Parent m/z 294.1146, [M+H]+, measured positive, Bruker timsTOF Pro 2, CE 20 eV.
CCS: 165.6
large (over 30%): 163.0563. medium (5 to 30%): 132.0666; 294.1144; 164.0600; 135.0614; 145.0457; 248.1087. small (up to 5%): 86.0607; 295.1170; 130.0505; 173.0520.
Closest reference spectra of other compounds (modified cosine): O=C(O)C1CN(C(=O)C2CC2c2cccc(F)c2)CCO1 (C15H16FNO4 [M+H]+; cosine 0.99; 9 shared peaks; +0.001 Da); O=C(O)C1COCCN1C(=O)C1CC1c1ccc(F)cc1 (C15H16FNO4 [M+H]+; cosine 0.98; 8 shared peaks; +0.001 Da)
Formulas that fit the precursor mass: C9H20N5O2PS (-0.7 ppm), C7H18ClF2N5O3 (+2.4 ppm), C15H16FNO4 (+3.4 ppm); 28 CHNOPSFCl formulas within 10 ppm
So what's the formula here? C15H16FNO4
Which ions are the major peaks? 248.1087 C14H15FNO2+, 163.0563 C10H8FO+, 145.0457 C10H6F+, 135.0614 C9H8F+, 132.0666 C5H10NO3+
What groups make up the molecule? carboxylic acid, amide, benzene ring, morpholine, aryl fluoride
Output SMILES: O=C(O)C1CN(C(=O)C2CC2c2ccc(F)cc2)CCO1
